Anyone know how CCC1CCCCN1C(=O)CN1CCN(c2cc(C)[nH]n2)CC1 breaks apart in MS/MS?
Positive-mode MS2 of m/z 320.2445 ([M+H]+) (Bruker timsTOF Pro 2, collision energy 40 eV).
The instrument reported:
179.1296 100 C9H15N4+; 164.1063 87 C10H14NO+; 136.0874 21 C7H10N3+; 124.0874 16 C6H10N3+; 98.0717 13 C4H8N3+;
70.0654 13 C4H8N+; 82.0655 7 C5H8N+; 149.0829 7 C7H9N4+; 151.0982 5 C7H11N4+; 148.0873 5 C8H10N3+;
122.0716 4 C6H8N3+; 108.0562 3 C5H6N3+; 134.0715 2 C7H8N3+
CCS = 185.3
